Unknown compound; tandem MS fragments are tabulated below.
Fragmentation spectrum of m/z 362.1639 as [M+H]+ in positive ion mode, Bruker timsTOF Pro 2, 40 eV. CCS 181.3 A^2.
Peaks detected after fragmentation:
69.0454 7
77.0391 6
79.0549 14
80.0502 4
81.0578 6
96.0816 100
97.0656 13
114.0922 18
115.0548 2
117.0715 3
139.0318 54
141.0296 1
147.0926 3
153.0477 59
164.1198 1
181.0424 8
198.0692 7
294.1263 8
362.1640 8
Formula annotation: C19H24ClN3O2
Best-matching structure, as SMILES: Cc1ccc(CCC(=O)NC2CC(Cn3ccnc3)CC2O)cc1Cl
